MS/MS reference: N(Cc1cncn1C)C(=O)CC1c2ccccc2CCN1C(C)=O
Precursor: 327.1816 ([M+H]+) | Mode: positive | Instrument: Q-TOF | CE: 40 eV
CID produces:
over 30%: m/z 95.0605 132.0812
5 to 30%: m/z 83.0605 174.0917
up to 5%: m/z 154.0976
